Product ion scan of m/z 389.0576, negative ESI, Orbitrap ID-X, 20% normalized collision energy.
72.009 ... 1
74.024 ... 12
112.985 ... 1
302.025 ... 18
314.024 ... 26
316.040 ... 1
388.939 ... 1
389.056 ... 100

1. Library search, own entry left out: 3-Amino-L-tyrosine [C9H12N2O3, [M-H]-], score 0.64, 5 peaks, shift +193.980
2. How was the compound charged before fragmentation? [M-H]-
3. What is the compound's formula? C18H16Cl2N4O2
4. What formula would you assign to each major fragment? 314.024 C16H10Cl2N3-, 302.025 C15H10Cl2N3-, 74.024 C2H4NO2-
5. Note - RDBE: 12
6. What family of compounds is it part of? Indoles and derivatives / Indoles
7. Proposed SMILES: Nc1ccc(-c2cc(Cl)c(Cl)c3[nH]c4c(c23)CN(C(=O)CO)CC4)cn1
